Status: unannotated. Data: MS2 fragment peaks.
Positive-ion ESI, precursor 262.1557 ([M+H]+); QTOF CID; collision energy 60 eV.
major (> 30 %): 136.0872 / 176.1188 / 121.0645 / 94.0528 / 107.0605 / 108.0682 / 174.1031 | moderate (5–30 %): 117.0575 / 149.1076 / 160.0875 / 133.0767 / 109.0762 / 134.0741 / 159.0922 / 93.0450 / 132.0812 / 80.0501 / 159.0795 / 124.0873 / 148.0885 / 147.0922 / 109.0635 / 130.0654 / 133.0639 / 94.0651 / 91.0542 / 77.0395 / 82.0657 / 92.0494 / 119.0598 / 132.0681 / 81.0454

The [M+H]+ assignment implies a neutral mass of 262.1557 - 1.0073 = 261.1484 Da.
How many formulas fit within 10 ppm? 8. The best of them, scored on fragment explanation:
C7H19N9S 0.0 ppm, 60%
C14H19N3O2 +2.7 ppm, 97%
C7H16FN9O +8.6 ppm, 97%
Equal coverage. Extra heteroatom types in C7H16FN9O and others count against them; C14H19N3O2 stands (+2.7 ppm, RDBE 7).
Product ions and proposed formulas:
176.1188 C10H14N3+, loss of C4H6O2
136.0872 C7H10N3+, loss of C7H10O2
121.0645 C8H9O+, loss of C6H11N3O
107.0605 C6H7N2+, loss of C8H13NO2
94.0528 C5H6N2+, loss of C9H14NO2
Fragment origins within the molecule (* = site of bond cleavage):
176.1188 *C1CN(c2cc(CC)ncn2)CC1*
107.0605 *c1cc(CC)ncn1
94.0528 *Cc1cc(*)ncn1
So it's CCc1cc(N2CC(C(=O)O)C(C3CC3)C2)ncn1, which fits C14H19N3O2.
